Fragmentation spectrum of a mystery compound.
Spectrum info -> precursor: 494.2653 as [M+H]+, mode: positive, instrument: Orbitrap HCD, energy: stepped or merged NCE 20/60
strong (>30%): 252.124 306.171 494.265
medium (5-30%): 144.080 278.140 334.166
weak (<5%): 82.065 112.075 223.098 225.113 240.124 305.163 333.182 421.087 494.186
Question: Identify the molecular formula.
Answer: C29H31N7O
Question: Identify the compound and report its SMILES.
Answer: Cc1nnc(N2CCC(C(=O)NCCc3c[nH]c4ccccc34)CC2)c2nn(-c3ccccc3)c(C)c12
Question: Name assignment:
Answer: 1-{3,4-DIMETHYL-2-PHENYL-2H-PYRAZOLO[3,4-D]PYRIDAZIN-7-YL}-N-[2-(1H-INDOL-3-YL)ETHYL]PIPERIDINE-4-CARBOXAMIDE
